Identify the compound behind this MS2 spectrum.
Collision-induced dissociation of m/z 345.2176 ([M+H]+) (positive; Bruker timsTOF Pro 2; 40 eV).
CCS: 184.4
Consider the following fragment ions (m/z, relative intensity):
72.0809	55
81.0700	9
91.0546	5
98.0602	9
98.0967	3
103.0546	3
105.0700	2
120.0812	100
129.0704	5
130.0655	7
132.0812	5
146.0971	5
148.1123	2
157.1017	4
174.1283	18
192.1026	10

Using [M+H]+, the arithmetic 345.2176 - 1.0073 gives 344.2103 Da for M.
For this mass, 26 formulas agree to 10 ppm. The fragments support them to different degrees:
C20H28N2O3 +1.0 ppm, 100%
C14H29N6O2P +4.0 ppm, 93%
C13H25FN8O2 +5.4 ppm, 93%
C18H25FN6 -6.2 ppm, 92%
C16H24N8O +8.8 ppm, 96%
The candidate C20H28N2O3 wins on explained fragment intensity; error +1.0 ppm, RDBE 8.
Peak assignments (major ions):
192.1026 C11H14NO2+, loss of C9H15NO
174.1283 C12H16N+, loss of C8H13NO3
146.0971 C10H12N+, loss of C10H17NO3
132.0812 C9H10N+, loss of C11H19NO3
130.0655 C9H8N+, loss of C11H21NO3
120.0812 C8H10N+, loss of C12H19NO3; phenylalanine immonium
98.0602 C5H8NO+, loss of C15H21NO2
81.0700 C6H9+, loss of C14H20N2O3
72.0809 C4H10N+, loss of C16H19NO3
Interpreted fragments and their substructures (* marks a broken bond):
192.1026 *OC(C)C(=O)NC(*)Cc1ccccc1
120.0812 *NC(*)Cc1ccccc1
98.0602 *C(=O)N1CCCC1
72.0809 *N1CCCC1
The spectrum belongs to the C20H28N2O3 compound CC(OCC1CC1)C(=O)NC(Cc1ccccc1)C(=O)N1CCCC1.
